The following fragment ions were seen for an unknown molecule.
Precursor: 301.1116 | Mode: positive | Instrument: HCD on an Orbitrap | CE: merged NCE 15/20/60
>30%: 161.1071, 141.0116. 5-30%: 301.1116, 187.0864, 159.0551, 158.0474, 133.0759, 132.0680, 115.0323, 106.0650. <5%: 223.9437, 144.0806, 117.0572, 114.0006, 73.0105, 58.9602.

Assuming [M+H]+, what neutral mass results? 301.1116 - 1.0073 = 300.1043 Da.
Within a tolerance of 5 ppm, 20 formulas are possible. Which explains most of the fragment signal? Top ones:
C15H16N4OS -0.5 ppm, 99%
C14H18ClFN2O2 +0.8 ppm, 72%
C7H18ClFN8S -1.5 ppm, 79%
C12H17FN4O2S -4.3 ppm, 99%
Tied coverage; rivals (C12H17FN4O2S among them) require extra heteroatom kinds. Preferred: C15H16N4OS, -0.5 ppm, RDBE 10.
Interpretation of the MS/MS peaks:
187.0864 C11H11N2O+, loss of C4H6N2S
161.1071 C10H13N2+, loss of C5H4N2OS
159.0551 C9H7N2O+, loss of C6H10N2S
141.0116 C5H5N2OS+, loss of C10H12N2
133.0759 C8H9N2+, loss of C7H8N2OS
132.0680 C8H8N2+, loss of C7H9N2OS
115.0323 C4H7N2S+, loss of C11H10N2O
Fragment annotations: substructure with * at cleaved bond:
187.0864 *C(=O)Nc1cn(CC)c2ccccc12
161.1071 *Nc1cn(CC)c2ccccc12
159.0551 *C(=O)Nc1cn(*)c2ccccc12
141.0116 *C(=O)Nc1nc(C)cs1
Pretty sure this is CCn1cc(NC(=O)Nc2nc(C)cs2)c2ccccc21 - formula checks out as C15H16N4OS.
